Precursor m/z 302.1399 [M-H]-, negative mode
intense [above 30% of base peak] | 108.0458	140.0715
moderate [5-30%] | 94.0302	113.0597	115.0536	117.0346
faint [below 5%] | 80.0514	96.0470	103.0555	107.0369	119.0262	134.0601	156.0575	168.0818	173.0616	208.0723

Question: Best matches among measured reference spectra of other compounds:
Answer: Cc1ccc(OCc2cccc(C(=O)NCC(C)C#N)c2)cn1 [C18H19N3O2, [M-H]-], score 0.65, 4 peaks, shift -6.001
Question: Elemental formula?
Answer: C17H21NO4
Question: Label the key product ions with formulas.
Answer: 140.0715 C7H10NO2-, 113.0597 C6H9O2-, 108.0458 C6H6NO-
Question: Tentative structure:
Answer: COC1(C(=O)N2CCC(c3ccccc3C(=O)O)CC2)CC1
Question: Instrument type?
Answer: Bruker timsTOF Pro 2
Question: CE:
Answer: 60 eV
Question: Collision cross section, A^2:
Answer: 178.1
